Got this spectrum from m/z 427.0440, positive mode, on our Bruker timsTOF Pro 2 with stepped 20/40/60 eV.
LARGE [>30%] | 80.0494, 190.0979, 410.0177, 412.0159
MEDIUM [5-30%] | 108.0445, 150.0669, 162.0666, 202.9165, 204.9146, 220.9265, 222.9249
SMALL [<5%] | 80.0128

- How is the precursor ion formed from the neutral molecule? [M+NH4]+
- Molecular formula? C16H16BrN3O3S
- Suggested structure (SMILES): CC(C)(c1noc(C2(C#N)CCC2)n1)S(=O)(=O)c1ccc(Br)cc1
